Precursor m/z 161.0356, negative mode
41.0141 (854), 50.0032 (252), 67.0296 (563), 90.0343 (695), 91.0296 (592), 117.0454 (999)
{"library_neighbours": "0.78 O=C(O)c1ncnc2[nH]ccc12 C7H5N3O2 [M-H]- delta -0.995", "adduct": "[M-H]-", "neutral_mass": "162.0429", "candidate_formulas": "C8H6N2O2 (-0.3 ppm)", "formula": "C8H6N2O2", "name": "Imidazo[1,5-a]pyridine-6-carboxylic acid", "smiles": "O=C(O)c1ccc2cncn2c1", "instrument": "Orbitrap ID-X", "collision_energy": "60% (normalized)"}
